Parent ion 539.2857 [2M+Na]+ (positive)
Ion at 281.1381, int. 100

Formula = C14H18N4O
Fragments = 281.1381 C14H18N4NaO+
Instrument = Bruker timsTOF Pro 2
Collision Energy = 60 eV
Ccs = 241.8
